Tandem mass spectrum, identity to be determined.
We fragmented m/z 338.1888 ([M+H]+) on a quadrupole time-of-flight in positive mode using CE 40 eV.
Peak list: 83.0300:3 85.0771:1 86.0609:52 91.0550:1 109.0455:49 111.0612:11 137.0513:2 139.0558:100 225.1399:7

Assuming [M+H]+, what neutral mass results? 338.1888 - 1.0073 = 337.1815 Da.
Taking C17H24FN3O3 from the 31 candidates at 10 ppm (+4.0 ppm error, RDBE 7).
Fragment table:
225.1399 C12H18FN2O+, loss of C5H7NO2
139.0558 C8H8FO+, loss of C9H17N3O2
111.0612 C7H8F+, loss of C10H17N3O3
109.0455 C7H6F+, loss of C10H19N3O3; fluorobenzyl
86.0609 C4H8NO+, loss of C13H17FN2O2
83.0300 C5H4F+, loss of C12H21N3O3
Substructures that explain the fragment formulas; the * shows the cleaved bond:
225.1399 *N1CCN(Cc2cc(F)ccc2OC)CC1
139.0558 *Cc1cc(F)ccc1OC
111.0612 *Cc1cc(F)ccc1*
109.0455 *Cc1cc(F)ccc1*
With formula C17H24FN3O3, the structure that explains the spectrum is COc1ccc(F)cc1CN1CCN(C(=O)C2COCCN2)CC1.
Configuration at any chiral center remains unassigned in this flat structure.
